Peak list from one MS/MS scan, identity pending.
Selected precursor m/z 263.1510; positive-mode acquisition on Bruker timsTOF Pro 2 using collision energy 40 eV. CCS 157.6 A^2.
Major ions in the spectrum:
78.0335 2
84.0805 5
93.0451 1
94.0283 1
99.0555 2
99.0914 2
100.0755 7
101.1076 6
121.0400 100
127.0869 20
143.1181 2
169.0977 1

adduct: [M+H]+
neutral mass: 262.1430
precursor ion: C13H19N4O2+
fragments: 127.0869 C6H11N2O+, 121.0400 C6H5N2O+, 100.0755 C5H10NO+
formula: C13H18N4O2
rdbe: 7
groups: amide, urea, pyridine
smiles: C(C)(=O)N1CCCN(C(=O)Nc2cccnc2)CC1
